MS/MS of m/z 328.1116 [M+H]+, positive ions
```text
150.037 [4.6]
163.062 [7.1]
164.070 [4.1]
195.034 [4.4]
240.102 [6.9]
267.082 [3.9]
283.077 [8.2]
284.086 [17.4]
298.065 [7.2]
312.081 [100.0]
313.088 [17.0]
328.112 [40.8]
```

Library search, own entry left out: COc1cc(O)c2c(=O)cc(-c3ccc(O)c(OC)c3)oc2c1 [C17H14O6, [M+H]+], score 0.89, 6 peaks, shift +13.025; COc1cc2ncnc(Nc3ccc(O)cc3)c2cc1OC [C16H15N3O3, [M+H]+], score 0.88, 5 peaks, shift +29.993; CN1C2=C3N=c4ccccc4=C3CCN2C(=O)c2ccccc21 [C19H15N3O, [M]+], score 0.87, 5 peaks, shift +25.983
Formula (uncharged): C17H17N3O2S
Total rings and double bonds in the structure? 11
Assigned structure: COc1ccc(-c2nnc(SC)n2-c2ccccc2)cc1OC
Which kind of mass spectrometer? Orbitrap ID-X
Energy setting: NCE 45%
